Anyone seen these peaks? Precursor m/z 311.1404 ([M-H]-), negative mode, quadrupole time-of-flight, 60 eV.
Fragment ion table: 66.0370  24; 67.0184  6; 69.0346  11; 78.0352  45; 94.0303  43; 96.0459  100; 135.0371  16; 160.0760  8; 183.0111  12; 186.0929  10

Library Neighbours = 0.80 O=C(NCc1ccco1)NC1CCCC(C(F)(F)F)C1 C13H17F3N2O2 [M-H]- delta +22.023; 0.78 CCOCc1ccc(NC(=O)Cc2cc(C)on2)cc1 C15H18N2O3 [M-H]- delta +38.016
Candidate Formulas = C18H20N2O3 (+0.9 ppm), C12H21N6O2P (+4.2 ppm), C10H25ClN6OS (-7.1 ppm), C15H24N2O3S (-9.9 ppm); 37 CHNOPSFCl formulas within 10 ppm
Formula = C18H20N2O3
Fragments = 96.0459 C5H6NO-, 94.0303 C5H4NO-, 78.0352 C5H4N-, 69.0346 C4H5O-, 66.0370 C4H4N-
Smiles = CC(NC(=O)c1ccc2c(c1)CCC2)C(=O)NCc1ccco1
Name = 2-[(2,3-dihydro-1H-inden-5-yl)formamido]-N-[(furan-2-yl)methyl]propanamide
